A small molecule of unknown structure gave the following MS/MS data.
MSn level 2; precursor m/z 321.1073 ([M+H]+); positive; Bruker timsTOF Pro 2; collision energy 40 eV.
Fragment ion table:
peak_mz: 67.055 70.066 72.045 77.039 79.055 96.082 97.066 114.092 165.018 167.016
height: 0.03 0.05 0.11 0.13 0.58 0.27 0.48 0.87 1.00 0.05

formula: C16H17FN2O2S
smiles: O=C(NCc1cc2cc(F)ccc2s1)NC1CC2CCC1O2
